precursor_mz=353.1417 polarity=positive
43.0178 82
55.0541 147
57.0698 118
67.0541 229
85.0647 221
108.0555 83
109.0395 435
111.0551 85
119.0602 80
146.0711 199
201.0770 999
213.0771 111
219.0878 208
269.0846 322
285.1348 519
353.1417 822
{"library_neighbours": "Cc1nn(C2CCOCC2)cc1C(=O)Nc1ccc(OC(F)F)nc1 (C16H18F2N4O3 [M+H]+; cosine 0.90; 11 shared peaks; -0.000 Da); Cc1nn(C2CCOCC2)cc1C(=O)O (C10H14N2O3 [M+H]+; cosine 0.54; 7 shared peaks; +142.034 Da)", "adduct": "[M+H]+", "neutral_mass": "352.1347", "candidate_formulas": "C16H18F2N4O3 (-0.8 ppm), C15H26Cl2F4 (-1.0 ppm), C13H25ClN4O3S (+2.4 ppm), C18H22ClFN2O2 (-2.7 ppm); 42 CHNOPSFCl formulas within 5 ppm", "formula": "C16H18F2N4O3", "diagnostic_ions": "57.0698 = butyl cation", "smiles": "Cc1c(C(=O)Nc2ccc(OC(F)F)nc2)cnn1C1CCOCC1", "instrument": "Orbitrap ID-X, MSn scans merged into one pseudo-MS2", "collision_energy": "NCE 20/30/40/60 merged"}
